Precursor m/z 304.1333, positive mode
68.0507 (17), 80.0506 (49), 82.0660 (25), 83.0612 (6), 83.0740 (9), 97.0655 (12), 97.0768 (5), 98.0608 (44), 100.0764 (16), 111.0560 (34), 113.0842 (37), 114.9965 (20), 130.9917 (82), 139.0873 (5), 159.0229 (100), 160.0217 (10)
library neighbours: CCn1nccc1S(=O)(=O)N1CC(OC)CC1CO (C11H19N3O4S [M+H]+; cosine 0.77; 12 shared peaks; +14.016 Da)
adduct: [M+H]+
neutral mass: 303.1253
formula: C12H21N3O4S
fragments: 159.0229 C5H7N2O2S+; 130.9917 C3H3N2O2S+; 113.0842 C6H11NO+; 98.0608 C5H8NO+; 80.0506 C5H6N+
rdbe: 4
groups: methoxy, sulfonamide, pyrrolidine, pyrazole
smiles: CCn1nccc1S(=O)(=O)N1CC(OC)CC1COC
instrument: Bruker timsTOF Pro 2
collision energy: 40 eV
ccs: 165.3
